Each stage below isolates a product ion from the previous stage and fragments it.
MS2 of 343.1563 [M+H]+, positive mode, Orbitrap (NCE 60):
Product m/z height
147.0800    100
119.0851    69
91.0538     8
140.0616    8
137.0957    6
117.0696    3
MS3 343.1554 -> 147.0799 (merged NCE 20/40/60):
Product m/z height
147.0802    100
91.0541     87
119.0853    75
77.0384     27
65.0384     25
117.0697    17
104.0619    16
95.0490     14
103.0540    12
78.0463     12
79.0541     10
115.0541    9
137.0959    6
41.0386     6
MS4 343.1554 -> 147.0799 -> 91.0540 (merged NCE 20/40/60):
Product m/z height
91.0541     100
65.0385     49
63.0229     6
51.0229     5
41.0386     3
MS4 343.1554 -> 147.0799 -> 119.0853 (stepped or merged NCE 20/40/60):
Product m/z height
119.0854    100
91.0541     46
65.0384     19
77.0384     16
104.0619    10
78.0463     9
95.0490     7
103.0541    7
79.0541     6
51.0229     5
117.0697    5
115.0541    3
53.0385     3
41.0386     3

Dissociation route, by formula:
C18H20FN4O2+ -(C8H9FN4O)-> C10H11O+ -(C3H4O)-> C7H7+
C18H20FN4O2+ -(C8H9FN4O)-> C10H11O+ -(CO)-> C9H11+
1. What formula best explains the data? C18H19FN4O2
2. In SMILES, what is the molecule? Cc1cc(C)c(C(=O)N2CCN(c3ncc(F)cn3)C(=O)C2)c(C)c1
